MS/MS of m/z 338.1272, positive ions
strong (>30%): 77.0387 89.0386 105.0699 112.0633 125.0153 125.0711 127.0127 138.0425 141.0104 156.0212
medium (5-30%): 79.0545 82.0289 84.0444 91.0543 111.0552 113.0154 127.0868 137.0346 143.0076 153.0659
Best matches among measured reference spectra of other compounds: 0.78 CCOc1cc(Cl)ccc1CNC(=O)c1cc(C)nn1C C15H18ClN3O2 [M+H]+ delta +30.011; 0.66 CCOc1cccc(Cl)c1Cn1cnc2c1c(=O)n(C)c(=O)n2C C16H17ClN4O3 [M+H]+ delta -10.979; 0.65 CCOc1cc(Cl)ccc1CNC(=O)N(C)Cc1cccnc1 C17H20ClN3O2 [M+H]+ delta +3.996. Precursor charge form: [M+H]+. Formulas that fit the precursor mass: C11H23ClF3N3OS (-1.0 ppm), C16H20ClN3O3 (+1.8 ppm), C9H22F2N3O6P (-4.5 ppm), C10H21ClN7O2P (+4.9 ppm); 60 CHNOPSFCl formulas within 10 ppm. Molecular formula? C16H20ClN3O3. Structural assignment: C(=O)(NCc1ccc(Cl)cc1OCC)c1c(C)nn(C)c1OC. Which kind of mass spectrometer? Bruker timsTOF Pro 2. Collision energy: 60 eV. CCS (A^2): 182.8.
